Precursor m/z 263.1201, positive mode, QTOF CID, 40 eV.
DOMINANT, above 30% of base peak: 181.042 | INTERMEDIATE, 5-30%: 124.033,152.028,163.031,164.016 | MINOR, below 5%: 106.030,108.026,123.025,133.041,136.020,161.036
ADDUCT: [M+H]+
NEUTRAL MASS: 262.1118
PRECURSOR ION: C14H16FN2O2+
FRAGMENTS: 181.042 C8H6FN2O2+, 164.016 C8H3FNO2+, 163.031 C8H4FN2O+
FORMULA: C14H15FN2O2
RDBE: 8
GROUPS: phenol, benzene ring, aryl fluoride
SMILES: O=c1c2c(F)ccc(O)c2cnn1C1CCCCC1
